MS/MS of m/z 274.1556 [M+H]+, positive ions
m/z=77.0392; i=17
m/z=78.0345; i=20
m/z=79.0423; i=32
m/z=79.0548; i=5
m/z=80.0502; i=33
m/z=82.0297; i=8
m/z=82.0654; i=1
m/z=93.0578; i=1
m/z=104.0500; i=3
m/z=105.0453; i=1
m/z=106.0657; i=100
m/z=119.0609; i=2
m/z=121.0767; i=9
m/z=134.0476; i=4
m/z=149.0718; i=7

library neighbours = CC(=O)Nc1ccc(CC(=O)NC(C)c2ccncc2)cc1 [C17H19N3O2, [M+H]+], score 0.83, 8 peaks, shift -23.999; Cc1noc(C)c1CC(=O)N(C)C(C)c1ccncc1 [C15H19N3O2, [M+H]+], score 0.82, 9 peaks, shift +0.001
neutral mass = 273.1477
formula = C15H19N3O2
fragments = 106.0657 C7H8N+; 80.0502 C5H6N+; 79.0423 C5H5N+
smiles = Cc1noc(C(C)C)c1C(=O)NC(C)c1cccnc1
instrument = Bruker timsTOF Pro 2
collision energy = 60 eV
ccs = 174.0
